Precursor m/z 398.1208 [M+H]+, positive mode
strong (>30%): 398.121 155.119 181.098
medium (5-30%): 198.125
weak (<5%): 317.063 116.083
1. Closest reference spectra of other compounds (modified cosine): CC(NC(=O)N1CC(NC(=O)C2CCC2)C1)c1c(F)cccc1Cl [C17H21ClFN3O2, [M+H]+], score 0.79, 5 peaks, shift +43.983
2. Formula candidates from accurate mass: C17H15N7O5 (+0.1 ppm), C15H17F2N7O2S (+0.7 ppm), C17H23N3O4S2 (+1.3 ppm), C14H27ClF3NO2S2 (+2.9 ppm); 159 CHNOPSFCl formulas within 10 ppm
3. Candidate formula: C17H23N3O4S2
4. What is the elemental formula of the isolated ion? C17H24N3O4S2+
5. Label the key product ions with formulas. 198.125 C9H16N3O2+; 181.098 C9H13N2O2+; 155.119 C8H15N2O+
6. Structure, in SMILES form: CC1CC(NC(=O)N2CC(NC(=O)C3CCC3)C2)c2ccsc2S1(=O)=O
7. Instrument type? Bruker timsTOF Pro 2
8. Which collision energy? 20 eV
9. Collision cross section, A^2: 189.7
